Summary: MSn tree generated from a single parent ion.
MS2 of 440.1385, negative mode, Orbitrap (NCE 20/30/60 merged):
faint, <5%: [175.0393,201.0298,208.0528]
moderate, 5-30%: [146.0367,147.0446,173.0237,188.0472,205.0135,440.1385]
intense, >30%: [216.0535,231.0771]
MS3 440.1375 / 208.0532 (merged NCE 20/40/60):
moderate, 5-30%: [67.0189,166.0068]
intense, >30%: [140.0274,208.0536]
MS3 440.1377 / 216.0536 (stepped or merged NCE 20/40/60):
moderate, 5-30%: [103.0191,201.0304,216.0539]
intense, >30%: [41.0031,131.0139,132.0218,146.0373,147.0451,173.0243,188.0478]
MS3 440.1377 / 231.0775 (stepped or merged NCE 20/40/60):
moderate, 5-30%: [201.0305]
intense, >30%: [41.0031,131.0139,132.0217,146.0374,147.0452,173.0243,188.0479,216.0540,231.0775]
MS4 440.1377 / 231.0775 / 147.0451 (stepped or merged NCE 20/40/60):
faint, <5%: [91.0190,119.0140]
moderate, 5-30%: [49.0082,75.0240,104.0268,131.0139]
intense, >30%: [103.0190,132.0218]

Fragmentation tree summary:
C23H23ClN3O4-, minus C12H12N2O3 gives C11H11ClNO-
C23H23ClN3O4-, minus C11H12ClNO gives C12H11N2O3-
Adduct: [M-H]-
What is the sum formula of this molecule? C23H24ClN3O4
Structural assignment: COc1ccc(-c2ccc(=O)n(CCCC(=O)Nc3cccc(Cl)c3C)n2)cc1OC
